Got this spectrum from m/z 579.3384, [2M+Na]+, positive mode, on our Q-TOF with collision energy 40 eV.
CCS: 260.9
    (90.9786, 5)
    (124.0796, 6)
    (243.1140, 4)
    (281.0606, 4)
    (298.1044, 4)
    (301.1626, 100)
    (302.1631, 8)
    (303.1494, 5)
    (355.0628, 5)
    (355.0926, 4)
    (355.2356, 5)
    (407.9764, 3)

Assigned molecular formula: C14H22N4O2. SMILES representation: C=CC1OCCC1NC(=O)c1cn(CCC(C)C)nn1.
